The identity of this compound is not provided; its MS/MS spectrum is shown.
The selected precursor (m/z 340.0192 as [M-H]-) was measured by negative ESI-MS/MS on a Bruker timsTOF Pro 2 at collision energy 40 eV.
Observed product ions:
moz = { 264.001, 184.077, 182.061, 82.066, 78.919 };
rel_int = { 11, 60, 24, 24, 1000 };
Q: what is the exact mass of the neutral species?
341.0263
Annotate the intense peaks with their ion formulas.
184.077 C12H10NO-; 78.919 Br-
m/z 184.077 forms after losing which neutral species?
C2H5BrO3
Do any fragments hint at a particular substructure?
78.919 = bromide
Molecular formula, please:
C14H16BrNO4
How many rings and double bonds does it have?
7
Resolved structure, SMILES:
COCC1(C(=O)O)CCCN1C(=O)c1cccc(Br)c1
